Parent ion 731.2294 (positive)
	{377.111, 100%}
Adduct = [2M+Na]+
Neutral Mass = 354.1191
Formula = C17H17F3N2O3
Instrument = Bruker timsTOF Pro 2
Collision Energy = 20 eV
Ccs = 248.9
